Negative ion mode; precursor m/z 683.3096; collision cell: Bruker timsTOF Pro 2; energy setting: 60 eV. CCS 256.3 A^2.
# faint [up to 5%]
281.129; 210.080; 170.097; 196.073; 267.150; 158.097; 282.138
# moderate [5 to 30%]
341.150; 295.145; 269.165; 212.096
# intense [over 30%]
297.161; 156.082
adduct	[2M-H]-
neutral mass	342.1580
formula	C19H22N2O4
precursor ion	C38H43N4O8-
fragments	341.150 C19H21N2O4-; 297.161 C18H21N2O2-; 156.082 C11H10N-
groups	carboxylic acid, amide, benzene ring, pyridine
smiles	c1(C(=O)N(CC(=O)O)C2CCOCC2)cc2cc(C)ccc2nc1C
